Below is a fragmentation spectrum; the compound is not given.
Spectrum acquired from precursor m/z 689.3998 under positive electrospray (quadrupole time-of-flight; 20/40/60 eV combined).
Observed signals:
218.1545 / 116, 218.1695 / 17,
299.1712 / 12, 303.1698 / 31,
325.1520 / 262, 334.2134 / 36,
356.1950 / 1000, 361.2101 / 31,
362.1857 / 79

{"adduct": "[2M+Na]+", "formula": "C18H27N3O3", "smiles": "CNC(=O)NC(=O)CCN1CCC(Oc2cc(C)ccc2C)CC1"}
